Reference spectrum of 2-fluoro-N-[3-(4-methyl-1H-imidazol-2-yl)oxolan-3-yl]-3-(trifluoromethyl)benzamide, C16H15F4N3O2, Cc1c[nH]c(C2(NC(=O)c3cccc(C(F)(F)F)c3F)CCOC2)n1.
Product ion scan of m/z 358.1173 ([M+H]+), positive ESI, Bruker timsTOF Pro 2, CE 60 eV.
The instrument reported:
strong (>30%): 123.0918 [C7H11N2+] 95.0607 [C5H7N2+] 123.0554 [C6H7N2O+] 151.0868 [C8H11N2O+] 121.0761 [C7H9N2+] 191.0116 [C8H3F4O+] 122.0838 [C7H10N2+] 109.0763 [C6H9N2+]
medium (5-30%): 163.0168 [C7H3F4+] 133.0760 [C8H9N2+] 107.0607 [C6H7N2+] 83.0608 [C4H7N2+] 68.0497 [C4H6N+]
Collision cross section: 179.6
